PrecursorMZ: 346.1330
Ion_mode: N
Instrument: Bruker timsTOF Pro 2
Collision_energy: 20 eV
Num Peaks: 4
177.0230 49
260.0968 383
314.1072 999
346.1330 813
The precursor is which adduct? [M-H]-
Monoisotopic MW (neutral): 347.1401
Neutral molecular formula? C18H22ClN3O2
Annotate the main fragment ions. 314.1072 C17H17ClN3O-, 260.0968 C14H15ClN3-, 177.0230 C9H6ClN2-
Which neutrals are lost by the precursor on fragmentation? CH4O (methanol) to 314.1072
Translate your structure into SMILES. c1cc2c(NC3CCN(C(=O)CCOC)CC3)ccnc2cc1Cl
